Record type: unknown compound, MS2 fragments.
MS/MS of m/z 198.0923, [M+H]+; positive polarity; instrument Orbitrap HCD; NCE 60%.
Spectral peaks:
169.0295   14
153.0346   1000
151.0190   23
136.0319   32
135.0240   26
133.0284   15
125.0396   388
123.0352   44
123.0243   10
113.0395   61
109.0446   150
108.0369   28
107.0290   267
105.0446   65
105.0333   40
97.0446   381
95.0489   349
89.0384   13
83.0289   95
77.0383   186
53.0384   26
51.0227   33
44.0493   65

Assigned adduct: [M+H]+. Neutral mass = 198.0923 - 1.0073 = 197.0850 Da.
Within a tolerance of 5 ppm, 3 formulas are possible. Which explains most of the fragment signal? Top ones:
C10H12FNO2 -0.9 ppm, 94%
C5H13ClFN5 +3.4 ppm, 11%
C13H11NO +4.9 ppm, 21%
Peak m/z 153.0346 is consistent with C8H6FO2+, a subformula of C10H12FNO2 but not of C13H11NO.
C10H12FNO2 explains the most fragment signal, so it is taken as the formula (-0.9 ppm, 5 rings plus double bonds).
Reading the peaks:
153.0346 C8H6FO2+, loss of dimethylamine or ethylamine (C2H7N)
125.0396 C7H6FO+, loss of C3H7NO
113.0395 C6H6FO+, loss of C4H7NO
109.0446 C7H6F+, loss of C3H7NO2; fluorobenzyl
107.0290 C7H4F+, loss of C3H9NO2
97.0446 C6H6F+, loss of C4H7NO2
95.0489 C6H7O+, loss of C4H6FNO
77.0383 C6H5+, loss of C4H8FNO2; phenyl
44.0493 C2H6N+, loss of C8H7FO2
The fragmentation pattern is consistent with CN(C)Cc1cc(C(=O)O)ccc1F, formula C10H12FNO2.
Other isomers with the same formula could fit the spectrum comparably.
